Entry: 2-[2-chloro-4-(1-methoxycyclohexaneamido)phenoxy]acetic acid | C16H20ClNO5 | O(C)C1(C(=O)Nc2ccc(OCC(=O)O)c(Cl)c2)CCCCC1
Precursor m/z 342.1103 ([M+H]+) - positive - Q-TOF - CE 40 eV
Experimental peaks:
79.0547:5 C6H7+; 81.0706:26 C6H9+; 83.0859:2 C6H11+; 93.0578:3 C6H7N+; 109.0656:19 C7H9O+; 113.0969:11 C7H13O+; 142.0064:100 C6H5ClNO+; 154.0065:4 C7H5ClNO+
156.0224:11 C7H7ClNO+; 182.0011:9 C8H5ClNO2+; 200.0119:65 C8H7ClNO3+; 223.0763:4; 224.0821:2; 228.0069:3 C9H7ClNO4+; 282.0906:10 C14H17ClNO3+; 310.0855:3 C15H17ClNO4+
